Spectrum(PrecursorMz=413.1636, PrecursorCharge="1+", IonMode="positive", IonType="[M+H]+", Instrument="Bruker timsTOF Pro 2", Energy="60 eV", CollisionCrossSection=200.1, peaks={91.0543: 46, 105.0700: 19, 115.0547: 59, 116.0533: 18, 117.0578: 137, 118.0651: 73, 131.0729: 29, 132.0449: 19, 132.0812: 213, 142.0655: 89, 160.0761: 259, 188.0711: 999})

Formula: C23H25ClN2O3
Smiles: c1c(C(=O)NCC2(c3ccccc3Cl)CCOCC2)ccc2c1CCC(=O)N2C
Name: N-{[4-(2-chlorophenyl)oxan-4-yl]methyl}-1-methyl-2-oxo-1,2,3,4-tetrahydroquinoline-6-carboxamide
